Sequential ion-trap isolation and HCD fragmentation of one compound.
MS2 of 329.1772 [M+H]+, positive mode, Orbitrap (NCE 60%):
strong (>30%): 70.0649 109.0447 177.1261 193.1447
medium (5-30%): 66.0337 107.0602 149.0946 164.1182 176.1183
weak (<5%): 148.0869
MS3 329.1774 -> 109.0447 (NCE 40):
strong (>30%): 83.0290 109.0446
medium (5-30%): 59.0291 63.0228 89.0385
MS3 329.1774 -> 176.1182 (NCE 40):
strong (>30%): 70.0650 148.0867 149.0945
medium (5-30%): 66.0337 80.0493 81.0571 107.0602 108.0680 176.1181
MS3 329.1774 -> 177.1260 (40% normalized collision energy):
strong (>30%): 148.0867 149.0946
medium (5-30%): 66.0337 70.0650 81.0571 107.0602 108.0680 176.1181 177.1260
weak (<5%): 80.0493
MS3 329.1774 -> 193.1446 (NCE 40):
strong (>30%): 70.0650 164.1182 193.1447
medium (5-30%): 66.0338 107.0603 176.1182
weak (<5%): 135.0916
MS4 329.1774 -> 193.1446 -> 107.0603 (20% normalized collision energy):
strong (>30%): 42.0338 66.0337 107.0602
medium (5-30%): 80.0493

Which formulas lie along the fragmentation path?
C18H22FN4O+ -(C11H16N4O)-> C7H6F+
C18H22FN4O+ -(C8H8FNO)-> C10H14N3+
C18H22FN4O+ -(C8H7FNO)-> C10H15N3+
C18H22FN4O+ -(C8H5FO)-> C10H17N4+ -(C4H10N2)-> C6H7N2+
{"formula": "C18H21FN4O", "smiles": "Cc1cc(N2CCCC2)nc(CNC(=O)Cc2ccc(F)cc2)n1"}
